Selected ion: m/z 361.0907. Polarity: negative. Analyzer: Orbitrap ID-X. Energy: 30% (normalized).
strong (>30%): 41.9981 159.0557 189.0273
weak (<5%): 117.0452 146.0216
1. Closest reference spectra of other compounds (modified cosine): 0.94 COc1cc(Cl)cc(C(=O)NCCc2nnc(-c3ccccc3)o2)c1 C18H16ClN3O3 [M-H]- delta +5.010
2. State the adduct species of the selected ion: [M-H]-
3. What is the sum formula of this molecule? C17H13F3N4O2
4. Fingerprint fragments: 41.9981 = cyanate
5. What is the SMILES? O=C(NCCc1nnc(-c2ccccc2)o1)c1ccnc(C(F)(F)F)c1
